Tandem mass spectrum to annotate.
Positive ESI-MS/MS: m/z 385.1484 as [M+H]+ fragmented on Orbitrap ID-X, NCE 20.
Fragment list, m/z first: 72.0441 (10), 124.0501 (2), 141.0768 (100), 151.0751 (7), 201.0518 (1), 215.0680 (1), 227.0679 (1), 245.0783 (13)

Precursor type [M+H]+; M(neutral) = 385.1484 - 1.0073 = 384.1411 Da.
Taking C17H19F3N4O3 from the 61 candidates at 5 ppm (+0.5 ppm error, RDBE 9).
Proposed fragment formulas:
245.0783 C12H12F3O2+, loss of C5H8N4O
141.0768 C5H9N4O+, loss of C12H11F3O2
72.0441 C3H6NO+, loss of C14H14F3N3O2
Proposed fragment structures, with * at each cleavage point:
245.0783 *C1(c2cccc(OC(F)(F)F)c2)CCOCC1
141.0768 *NC(=O)CCn1ccnn1
72.0441 *CCC(=O)N*
Verdict: O=C(CCn1ccnn1)NC1(c2cccc(OC(F)(F)F)c2)CCOCC1 (formula C17H19F3N4O3).
